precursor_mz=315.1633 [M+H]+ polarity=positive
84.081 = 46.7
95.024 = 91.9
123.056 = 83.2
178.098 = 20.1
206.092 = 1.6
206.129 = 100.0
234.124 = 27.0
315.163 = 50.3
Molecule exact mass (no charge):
314.1554
Assigned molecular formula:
C14H20F2N4O2
Propose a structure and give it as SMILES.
CCn1nccc1C(=O)N1CCCCC1C(=O)NCC(F)F
Which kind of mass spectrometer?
Bruker timsTOF Pro 2
Collision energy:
stepped 20/40/60 eV
Collision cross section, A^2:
170.1
